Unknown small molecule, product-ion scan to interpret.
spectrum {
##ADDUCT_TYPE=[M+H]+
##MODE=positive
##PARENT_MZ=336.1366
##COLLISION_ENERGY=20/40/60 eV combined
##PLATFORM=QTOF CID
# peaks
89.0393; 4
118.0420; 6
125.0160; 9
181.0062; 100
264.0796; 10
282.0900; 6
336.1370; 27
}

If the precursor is [M+H]+, then M = 336.1366 - 1.0073 = 335.1293 Da.
Elemental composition C18H22ClNO3 (+1.5 ppm, RDBE 8), picked from 58 formulas within 10 ppm.
My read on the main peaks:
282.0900 C14H17ClNO3+, loss of C4H6
264.0796 C14H15ClNO2+, loss of C4H8O
181.0062 C9H6ClO2+, loss of C9H17NO
125.0160 C7H6Cl+, loss of C11H17NO3; chlorobenzyl
89.0393 C7H5+, loss of C11H18ClNO3
The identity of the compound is Clc1cc2c(c(C(=O)N3CCC(OC4CCC4)CC3)c1)OCC2, formula C18H22ClNO3.
Alternative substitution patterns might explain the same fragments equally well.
